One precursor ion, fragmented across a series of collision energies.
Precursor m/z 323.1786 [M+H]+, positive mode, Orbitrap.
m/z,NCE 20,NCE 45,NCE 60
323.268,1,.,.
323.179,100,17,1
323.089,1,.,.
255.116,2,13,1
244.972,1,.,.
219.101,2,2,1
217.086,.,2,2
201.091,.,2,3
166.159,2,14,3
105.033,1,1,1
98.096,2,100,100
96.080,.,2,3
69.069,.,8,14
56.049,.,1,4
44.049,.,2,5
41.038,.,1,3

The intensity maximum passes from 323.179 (C17H27N2O2S+) at low energy to 98.096 (C6H12N+) at high energy.
FRAGMENTS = 255.116 C12H19N2O2S+, 166.159 C11H20N+, 98.096 C6H12N+, 69.069 C5H9+
FORMULA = C17H26N2O2S
SMILES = O=S(=O)(NCC1CCN(C2CCCC2)CC1)c1ccccc1
